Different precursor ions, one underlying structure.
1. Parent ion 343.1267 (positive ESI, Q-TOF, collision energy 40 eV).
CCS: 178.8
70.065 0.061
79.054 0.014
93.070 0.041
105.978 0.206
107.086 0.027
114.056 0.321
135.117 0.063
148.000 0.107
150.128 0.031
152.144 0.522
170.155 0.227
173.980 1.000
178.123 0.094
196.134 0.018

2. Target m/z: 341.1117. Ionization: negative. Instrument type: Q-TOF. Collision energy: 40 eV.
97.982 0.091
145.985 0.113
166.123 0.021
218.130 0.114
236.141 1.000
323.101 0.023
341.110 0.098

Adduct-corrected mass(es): 342.1194 from 343.1267 as [M+H]+; 342.1190 from 341.1117 as [M-H]-.
formula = C14H22N4O2S2
fragments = from the [M-H]- precursor, 145.985 C3H4N3S2-; 97.982 C2N3S-
smiles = CSc1nsc(NC(=O)N2CCCC2C2CCCCC2O)n1
